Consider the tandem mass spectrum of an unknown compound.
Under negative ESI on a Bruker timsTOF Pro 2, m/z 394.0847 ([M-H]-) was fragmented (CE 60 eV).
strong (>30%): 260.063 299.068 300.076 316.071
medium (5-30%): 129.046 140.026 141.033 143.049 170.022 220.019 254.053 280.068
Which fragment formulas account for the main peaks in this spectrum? 300.076 C16H9F3N3-; 280.068 C16H8F2N3-; 220.019 C9H6N3O2S-; 170.022 C8H3F3N-; 140.026 C8H2N3-; 129.046 C8H5N2-
If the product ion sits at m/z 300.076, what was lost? C2H6O2S
Composition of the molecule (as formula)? C18H16F3N3O2S
Notes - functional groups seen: sulfone, benzene ring, pyrimidine, trifluoromethyl
Structure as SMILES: CC(Nc1ncnc2ccc(S(C)(=O)=O)cc12)c1cccc(C(F)(F)F)c1
